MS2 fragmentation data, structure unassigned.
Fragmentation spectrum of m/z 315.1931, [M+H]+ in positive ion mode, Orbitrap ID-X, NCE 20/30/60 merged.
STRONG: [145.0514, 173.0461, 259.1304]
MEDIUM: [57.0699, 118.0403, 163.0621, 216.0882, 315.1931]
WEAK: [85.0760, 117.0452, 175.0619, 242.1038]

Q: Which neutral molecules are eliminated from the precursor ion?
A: C4H8 (butene) to 259.1304
Q: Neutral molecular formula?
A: C16H22N6O
Q: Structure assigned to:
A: 1-tert-butyl-4-[6-(1H-1,2,4-triazol-3-yl)pyridine-3-carbonyl]piperazine
Q: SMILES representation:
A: CC(C)(C)N1CCN(C(=O)c2ccc(-c3nc[nH]n3)nc2)CC1
